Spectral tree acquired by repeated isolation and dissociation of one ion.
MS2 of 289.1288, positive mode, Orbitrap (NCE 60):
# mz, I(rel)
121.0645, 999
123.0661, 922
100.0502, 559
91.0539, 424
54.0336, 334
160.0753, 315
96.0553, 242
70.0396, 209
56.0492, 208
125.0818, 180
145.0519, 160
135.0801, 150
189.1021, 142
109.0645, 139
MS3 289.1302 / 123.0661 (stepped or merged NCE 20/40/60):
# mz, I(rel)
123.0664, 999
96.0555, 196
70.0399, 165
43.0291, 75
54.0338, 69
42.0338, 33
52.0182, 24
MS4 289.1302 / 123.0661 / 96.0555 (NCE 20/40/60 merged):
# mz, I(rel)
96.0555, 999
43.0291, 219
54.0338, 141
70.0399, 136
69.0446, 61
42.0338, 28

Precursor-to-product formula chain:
C14H17N4O3+, minus C9H10O3 gives C5H7N4+, minus CHN gives C4H6N3+
Which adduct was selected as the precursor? [M+H]+. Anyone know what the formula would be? C14H16N4O3. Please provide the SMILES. COc1cccc(C(O)C(=O)N2CCn3cnnc3C2)c1.
